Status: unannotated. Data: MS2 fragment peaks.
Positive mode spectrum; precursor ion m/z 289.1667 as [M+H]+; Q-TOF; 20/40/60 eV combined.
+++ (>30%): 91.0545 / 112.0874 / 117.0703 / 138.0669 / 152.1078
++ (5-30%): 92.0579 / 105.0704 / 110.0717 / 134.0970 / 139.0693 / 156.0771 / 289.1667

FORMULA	C15H20N4O2
SMILES	C(=O)(Nc1cc(C)n(C)n1)NC(CO)Cc1ccccc1
